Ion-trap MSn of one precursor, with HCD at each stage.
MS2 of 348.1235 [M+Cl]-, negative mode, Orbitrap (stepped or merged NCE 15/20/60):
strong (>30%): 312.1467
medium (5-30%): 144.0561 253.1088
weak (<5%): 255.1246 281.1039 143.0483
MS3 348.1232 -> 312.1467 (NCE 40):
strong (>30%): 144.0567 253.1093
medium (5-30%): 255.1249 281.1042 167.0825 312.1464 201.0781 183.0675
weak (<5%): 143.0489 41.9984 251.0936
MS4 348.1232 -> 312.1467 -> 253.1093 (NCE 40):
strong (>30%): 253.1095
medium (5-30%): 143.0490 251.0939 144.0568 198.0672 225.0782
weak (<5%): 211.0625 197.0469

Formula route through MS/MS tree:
C16H19ClN5O2- -(ClH)-> C16H18N5O2- -(C2H5NO)-> C14H13N4O-
- From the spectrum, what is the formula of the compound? C16H19N5O2
- Molecular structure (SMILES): CNC(=O)C1CCCCN1C(=O)c1cccc(-c2ncn[nH]2)c1
